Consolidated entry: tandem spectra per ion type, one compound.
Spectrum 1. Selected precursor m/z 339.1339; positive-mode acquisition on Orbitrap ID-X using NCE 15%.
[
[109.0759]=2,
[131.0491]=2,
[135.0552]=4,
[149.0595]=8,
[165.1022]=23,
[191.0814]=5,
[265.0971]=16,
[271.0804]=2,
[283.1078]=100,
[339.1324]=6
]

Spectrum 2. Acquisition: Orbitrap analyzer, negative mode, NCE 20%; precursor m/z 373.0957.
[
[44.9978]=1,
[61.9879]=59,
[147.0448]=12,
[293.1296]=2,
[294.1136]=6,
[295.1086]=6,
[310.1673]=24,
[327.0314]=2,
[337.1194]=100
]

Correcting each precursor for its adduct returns 338.1266 from 339.1339 as [M+H]+, 338.1263 from 373.0957 as [M+Cl]-.
1. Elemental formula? C19H18N2O4
2. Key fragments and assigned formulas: from the [M+Cl]- precursor, 337.1194 C19H17N2O4-; 295.1086 C17H15N2O3-; 294.1136 C18H16NO3-; 147.0448 C9H7O2-
3. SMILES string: CCC(=O)Nc1ccc(NC(=O)CC2OC(=O)c3ccccc32)cc1
